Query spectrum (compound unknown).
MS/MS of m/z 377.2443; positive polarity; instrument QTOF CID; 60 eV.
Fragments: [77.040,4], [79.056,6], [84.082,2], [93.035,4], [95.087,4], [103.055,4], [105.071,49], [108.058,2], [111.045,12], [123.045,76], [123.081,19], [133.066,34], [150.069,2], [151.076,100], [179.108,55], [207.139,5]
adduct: [M+H]+
neutral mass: 376.2362
diagnostic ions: 77.040 = phenyl
formula: C21H32N2O4
rdbe: 7
smiles: CCOc1ccc(C(C)(C)C(=O)NC2CCC(=O)NC2(C)C)cc1OCC
